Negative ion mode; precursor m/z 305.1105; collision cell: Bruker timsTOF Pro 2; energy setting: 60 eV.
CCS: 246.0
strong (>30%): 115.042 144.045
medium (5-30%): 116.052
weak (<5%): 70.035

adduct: [M-H]-
candidate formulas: C16H16F2N2O2 (-0.7 ppm), C8H18ClF3N6O (-1.6 ppm), C9H13F3N8O (+4.4 ppm), C15H24Cl2O2 (+8.0 ppm), C9H19N6O4P (-9.0 ppm); 41 CHNOPSFCl formulas within 10 ppm
formula: C16H16F2N2O2
smiles: C1N(C(=O)c2cc3ccccc3c(=O)[nH]2)C(C)CCC1(F)F
name: 3-(5,5-difluoro-2-methylpiperidine-1-carbonyl)-1,2-dihydroisoquinolin-1-one
